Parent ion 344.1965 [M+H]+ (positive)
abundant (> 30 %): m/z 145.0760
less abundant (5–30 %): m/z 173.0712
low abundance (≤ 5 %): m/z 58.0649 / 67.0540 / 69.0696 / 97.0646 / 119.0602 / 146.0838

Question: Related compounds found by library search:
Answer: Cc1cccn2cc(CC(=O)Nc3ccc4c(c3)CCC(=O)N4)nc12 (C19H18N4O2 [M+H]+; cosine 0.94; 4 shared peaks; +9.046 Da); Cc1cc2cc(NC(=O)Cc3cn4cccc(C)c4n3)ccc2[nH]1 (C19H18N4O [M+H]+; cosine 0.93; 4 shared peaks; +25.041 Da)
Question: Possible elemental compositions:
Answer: C16H29ClF3NO (+0.7 ppm), C11H29N5O5S (+0.8 ppm), C19H25N3O3 (-1.1 ppm); 19 CHNOPSFCl formulas within 5 ppm
Question: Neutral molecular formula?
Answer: C19H25N3O3
Question: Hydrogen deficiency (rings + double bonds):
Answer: 9
Question: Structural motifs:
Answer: amide, pyridine, morpholine, imidazole
Question: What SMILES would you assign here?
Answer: C1C(C)OC2(CCOCC2)CN1C(=O)Cc1cn2cccc(C)c2n1
Question: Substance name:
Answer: 1-{2-methyl-1,9-dioxa-4-azaspiro[5.5]undecan-4-yl}-2-{8-methylimidazo[1,2-a]pyridin-2-yl}ethan-1-one
Question: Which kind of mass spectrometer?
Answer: Orbitrap ID-X
Question: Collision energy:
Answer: 60% (normalized)
